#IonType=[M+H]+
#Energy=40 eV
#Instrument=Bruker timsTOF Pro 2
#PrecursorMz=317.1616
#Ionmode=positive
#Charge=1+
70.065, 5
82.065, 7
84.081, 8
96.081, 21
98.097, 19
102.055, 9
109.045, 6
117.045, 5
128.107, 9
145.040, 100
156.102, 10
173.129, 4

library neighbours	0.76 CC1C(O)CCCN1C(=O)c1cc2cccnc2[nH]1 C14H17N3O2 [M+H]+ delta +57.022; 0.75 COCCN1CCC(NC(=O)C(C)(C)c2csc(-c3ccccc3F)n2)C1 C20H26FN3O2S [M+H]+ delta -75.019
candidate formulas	C11H23F3N4OS (-0.5 ppm), C16H20N4O3 (+2.5 ppm), C8H25ClN8OS (-5.5 ppm); 36 CHNOPSFCl formulas within 10 ppm
formula	C16H20N4O3
fragments	145.040 C8H5N2O+, 98.097 C6H12N+, 96.081 C6H10N+
smiles	COCC(=O)N1CCC(NC(=O)c2n[nH]c3ccccc23)CC1
